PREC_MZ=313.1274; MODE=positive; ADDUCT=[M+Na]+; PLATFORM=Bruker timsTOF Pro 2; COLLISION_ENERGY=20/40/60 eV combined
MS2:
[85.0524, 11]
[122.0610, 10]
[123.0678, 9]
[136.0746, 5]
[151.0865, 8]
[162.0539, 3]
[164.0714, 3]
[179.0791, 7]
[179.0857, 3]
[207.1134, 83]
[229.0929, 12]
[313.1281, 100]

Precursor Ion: C14H18N4NaO3+
Fragments: 229.0929 C11H14N2NaO2+; 207.1134 C11H15N2O2+; 179.0791 C7H12N2NaO2+; 151.0865 C8H11N2O+; 122.0610 C7H8NO+
Formula: C14H18N4O3
Smiles: COc1cccc(CN2CCOCC2c2nc(C)no2)n1
Name: 4-[(6-methoxypyridin-2-yl)methyl]-3-(3-methyl-1,2,4-oxadiazol-5-yl)morpholine
